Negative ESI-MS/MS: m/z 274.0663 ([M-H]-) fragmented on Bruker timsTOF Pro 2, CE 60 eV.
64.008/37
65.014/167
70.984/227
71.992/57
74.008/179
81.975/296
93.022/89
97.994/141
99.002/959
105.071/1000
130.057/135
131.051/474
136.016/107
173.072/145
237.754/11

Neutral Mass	275.0728
Formula	C13H13N3O2S
Smiles	Cc1ccccc1CC(=O)Nc1nc(C(N)=O)cs1
